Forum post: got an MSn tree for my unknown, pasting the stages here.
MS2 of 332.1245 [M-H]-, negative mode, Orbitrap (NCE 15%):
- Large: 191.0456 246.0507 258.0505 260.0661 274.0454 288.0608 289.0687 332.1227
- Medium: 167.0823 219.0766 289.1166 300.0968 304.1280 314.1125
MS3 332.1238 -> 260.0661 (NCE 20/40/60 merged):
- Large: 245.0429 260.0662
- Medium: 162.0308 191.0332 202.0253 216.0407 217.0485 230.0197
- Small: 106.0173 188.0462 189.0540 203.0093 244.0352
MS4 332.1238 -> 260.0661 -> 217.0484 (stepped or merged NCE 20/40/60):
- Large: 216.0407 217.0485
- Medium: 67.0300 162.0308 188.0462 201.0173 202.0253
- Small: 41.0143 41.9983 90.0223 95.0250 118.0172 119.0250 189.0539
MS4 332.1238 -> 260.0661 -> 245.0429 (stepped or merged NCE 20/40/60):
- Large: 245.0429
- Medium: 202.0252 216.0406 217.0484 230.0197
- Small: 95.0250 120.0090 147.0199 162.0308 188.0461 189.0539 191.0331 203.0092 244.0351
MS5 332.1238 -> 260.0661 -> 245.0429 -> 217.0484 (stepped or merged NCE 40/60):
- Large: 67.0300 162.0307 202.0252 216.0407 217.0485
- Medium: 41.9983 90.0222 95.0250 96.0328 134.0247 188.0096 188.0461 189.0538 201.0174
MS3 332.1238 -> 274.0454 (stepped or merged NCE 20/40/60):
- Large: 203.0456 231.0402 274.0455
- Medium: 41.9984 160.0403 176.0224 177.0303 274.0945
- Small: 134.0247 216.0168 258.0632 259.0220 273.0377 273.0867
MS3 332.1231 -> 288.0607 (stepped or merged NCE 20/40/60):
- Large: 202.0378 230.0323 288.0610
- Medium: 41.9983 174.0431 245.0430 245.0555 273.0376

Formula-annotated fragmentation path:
C16H18N3O5- -(C4H8O)-> C12H10N3O4- -(C2H3O)-> C10H7N3O3-
C16H18N3O5- -(C4H8O)-> C12H10N3O4- -(CH3)-> C11H7N3O4- -(CO)-> C10H7N3O3-
C16H18N3O5- -(C4H10)-> C12H8N3O5-
C16H18N3O5- -(C3H8)-> C13H10N3O5-
Chemical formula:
C16H19N3O5
Class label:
Diazines / Pyrimidines and pyrimidine derivatives
Annotation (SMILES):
COC1=Cc2c(nc3n(c2=O)C(C)C(=O)NC3(O)C(C)C)OC=C1
